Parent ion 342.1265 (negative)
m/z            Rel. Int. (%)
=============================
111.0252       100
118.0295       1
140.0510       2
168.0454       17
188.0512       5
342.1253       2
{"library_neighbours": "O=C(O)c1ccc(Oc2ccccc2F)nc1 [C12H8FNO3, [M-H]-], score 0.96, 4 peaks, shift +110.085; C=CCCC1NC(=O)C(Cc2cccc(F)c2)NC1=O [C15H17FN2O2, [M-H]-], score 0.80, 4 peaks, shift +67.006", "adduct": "[M-H]-", "candidate_formulas": "C11H24ClFN5O2P (-0.7 ppm), C18H18FN3O3 (+1.6 ppm), C13H27ClFN3S2 (+5.5 ppm), C11H15F2N9O2 (+6.1 ppm), C12H27Cl2N5S (-7.7 ppm); 59 CHNOPSFCl formulas within 10 ppm", "formula": "C18H18FN3O3", "precursor_ion": "C18H17FN3O3-", "fragments": "188.0512 C11H7FNO-; 168.0454 C11H6NO-; 111.0252 C6H4FO-", "smiles": "O=C1CCCC(CNC(=O)c2ccc(Oc3ccccc3F)nc2)N1", "instrument": "Bruker timsTOF Pro 2", "collision_energy": "40 eV", "ccs": "191.1"}
